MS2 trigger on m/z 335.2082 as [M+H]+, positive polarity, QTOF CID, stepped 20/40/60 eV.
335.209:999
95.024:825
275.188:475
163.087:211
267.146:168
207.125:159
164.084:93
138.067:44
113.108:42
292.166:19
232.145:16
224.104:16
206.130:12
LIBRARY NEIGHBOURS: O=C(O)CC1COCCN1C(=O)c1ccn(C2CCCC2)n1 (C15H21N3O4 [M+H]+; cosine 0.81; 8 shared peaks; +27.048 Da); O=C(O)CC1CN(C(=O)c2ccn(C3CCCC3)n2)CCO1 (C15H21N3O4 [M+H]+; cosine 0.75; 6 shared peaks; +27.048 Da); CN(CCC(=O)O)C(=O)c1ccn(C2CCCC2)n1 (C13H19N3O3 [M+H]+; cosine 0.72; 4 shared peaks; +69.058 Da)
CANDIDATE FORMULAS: C17H26N4O3 (+1.3 ppm), C14H27FN4O4 (-2.1 ppm), C12H27ClN8O (+3.9 ppm), C11H27N8O2P (+4.4 ppm), C13H22N10O (+9.3 ppm); 20 CHNOPSFCl formulas within 10 ppm
FORMULA: C17H26N4O3
NEUTRAL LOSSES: C2H4O2 (acetic acid) to 275.188
GROUPS: carboxylic acid, amide, tertiary amine, piperazine, pyrazole
SMILES: CC(CC(=O)O)N1CCN(C(=O)c2ccnn2C2CCCC2)CC1
